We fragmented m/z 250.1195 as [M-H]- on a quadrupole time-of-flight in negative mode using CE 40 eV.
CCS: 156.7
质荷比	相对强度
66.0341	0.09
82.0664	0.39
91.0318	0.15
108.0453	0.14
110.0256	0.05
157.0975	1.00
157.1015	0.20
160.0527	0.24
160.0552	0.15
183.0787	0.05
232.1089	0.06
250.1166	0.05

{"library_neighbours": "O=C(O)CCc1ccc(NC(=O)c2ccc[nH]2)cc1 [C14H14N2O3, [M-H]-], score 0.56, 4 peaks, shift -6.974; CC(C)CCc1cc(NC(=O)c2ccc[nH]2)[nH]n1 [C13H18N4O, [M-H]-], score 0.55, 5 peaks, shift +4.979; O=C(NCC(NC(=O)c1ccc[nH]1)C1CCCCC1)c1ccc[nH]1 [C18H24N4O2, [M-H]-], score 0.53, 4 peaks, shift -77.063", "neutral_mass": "251.1270", "formula": "C12H17N3O3", "precursor_ion": "C12H16N3O3-", "groups": "amide; methoxy; pyrrolidine", "smiles": "C(OC)C1(C(N)=O)CCCN1C(=O)c1cc[nH]c1"}
